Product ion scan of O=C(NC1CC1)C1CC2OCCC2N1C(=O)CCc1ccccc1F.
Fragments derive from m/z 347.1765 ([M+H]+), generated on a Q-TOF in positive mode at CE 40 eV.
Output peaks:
Tall: m/z 112.0765 [C6H10NO+]
Medium: m/z 94.0658 / 123.0611 [C8H8F+]
Short: m/z 103.0548 / 197.1290 [C10H17N2O2+]
